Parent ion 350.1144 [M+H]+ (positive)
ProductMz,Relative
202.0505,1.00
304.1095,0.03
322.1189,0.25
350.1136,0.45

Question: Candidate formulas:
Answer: C12H12F5N7 (-0.9 ppm), C11H17ClFN7O3 (+1.7 ppm), C9H19ClF3N7S (+2.3 ppm), C19H15N3O4 (+2.5 ppm), C9H21F2N5O3S2 (+5.0 ppm); 89 CHNOPSFCl formulas within 10 ppm
Question: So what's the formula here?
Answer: C19H15N3O4
Question: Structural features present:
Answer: amide; lactam; imide; benzene ring
Question: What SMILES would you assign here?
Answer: c12ccccc1NC(=O)CN2C(=O)c1ccc(N2C(=O)CCC2=O)cc1
Question: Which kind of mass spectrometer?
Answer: Bruker timsTOF Pro 2
Question: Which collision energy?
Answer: 20 eV
Question: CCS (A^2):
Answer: 185.9
